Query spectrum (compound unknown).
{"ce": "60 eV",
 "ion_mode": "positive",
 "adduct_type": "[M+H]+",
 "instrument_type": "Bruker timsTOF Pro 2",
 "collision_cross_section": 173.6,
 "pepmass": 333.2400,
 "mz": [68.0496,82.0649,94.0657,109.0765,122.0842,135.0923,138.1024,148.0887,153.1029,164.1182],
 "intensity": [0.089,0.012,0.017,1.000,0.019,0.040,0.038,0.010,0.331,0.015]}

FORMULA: C17H28N6O
SMILES: Cc1nn(CCO)c(C)c1CNC1CCc2nc(C(C)C)nn2C1
